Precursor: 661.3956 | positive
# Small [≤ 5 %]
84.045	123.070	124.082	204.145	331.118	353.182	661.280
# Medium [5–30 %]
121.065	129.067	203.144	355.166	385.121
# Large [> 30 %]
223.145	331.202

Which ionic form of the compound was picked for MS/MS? [2M+H]+. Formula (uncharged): C19H26N2O3. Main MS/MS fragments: 331.202 C19H27N2O3+, 223.145 C12H19N2O2+, 203.144 C14H19O+, 129.067 C5H9N2O2+, 121.065 C8H9O+, 84.045 C4H6NO+. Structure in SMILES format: COc1ccc(C2(CNC(=O)C3CCC(=O)N3)CCCCC2)cc1. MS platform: Bruker timsTOF Pro 2. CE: 40 eV. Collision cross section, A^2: 257.8.
